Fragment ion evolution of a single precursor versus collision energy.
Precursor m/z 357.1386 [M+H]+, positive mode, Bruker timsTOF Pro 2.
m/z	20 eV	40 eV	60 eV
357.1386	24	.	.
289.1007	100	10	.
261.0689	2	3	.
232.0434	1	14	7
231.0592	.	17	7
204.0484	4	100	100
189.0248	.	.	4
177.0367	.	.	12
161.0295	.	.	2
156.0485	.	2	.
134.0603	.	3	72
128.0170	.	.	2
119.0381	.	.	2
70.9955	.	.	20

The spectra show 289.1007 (C15H17N2O2S+) as the strongest signal at low energy, with 204.0484 (C11H10NOS+) taking its place at high energy.
1. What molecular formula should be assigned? C18H20N4O2S
2. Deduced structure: n1c(CC(=O)NCCCn2ccnc2)csc1-c1ccc(OC)cc1
